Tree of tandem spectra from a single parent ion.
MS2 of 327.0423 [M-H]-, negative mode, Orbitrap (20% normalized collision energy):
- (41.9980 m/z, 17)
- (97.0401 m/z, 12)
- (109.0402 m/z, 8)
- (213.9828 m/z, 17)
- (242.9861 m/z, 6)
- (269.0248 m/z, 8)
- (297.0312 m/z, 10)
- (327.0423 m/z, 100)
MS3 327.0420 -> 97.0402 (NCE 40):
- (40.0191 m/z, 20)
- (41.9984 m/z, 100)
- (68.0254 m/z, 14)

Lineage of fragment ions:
C13H13Cl2N4O2- -(C9H8Cl2N2O)-> C4H5N2O-
FORMULA	C13H14Cl2N4O2
SMILES	C(=O)(Cn1cc(CO)nn1)NC(C)c1ccc(Cl)cc1Cl
